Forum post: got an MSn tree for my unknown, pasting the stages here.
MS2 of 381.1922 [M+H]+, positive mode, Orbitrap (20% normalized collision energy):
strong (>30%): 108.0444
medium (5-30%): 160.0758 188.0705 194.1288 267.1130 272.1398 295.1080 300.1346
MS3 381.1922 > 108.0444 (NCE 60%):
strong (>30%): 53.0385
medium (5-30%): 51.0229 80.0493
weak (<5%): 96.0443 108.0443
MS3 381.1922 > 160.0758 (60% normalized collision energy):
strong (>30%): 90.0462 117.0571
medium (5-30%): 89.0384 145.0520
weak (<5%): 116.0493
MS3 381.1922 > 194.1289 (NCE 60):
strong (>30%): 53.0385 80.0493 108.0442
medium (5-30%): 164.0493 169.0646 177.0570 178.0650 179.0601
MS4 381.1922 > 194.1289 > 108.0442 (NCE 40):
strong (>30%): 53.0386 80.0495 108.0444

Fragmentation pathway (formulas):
C21H25N4O3+ -(C15H19N3O2)-> C6H6NO+
C21H25N4O3+ -(C11H15N3O2)-> C10H10NO+
C21H25N4O3+ -(C11H9NO2)-> C10H16N3O+ -(C4H10N2)-> C6H6NO+
- Formula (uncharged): C21H24N4O3
- Give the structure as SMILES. COc1ccc2[nH]cc(CC(=O)N3CCN(C(=O)c4cccn4C)CC3)c2c1
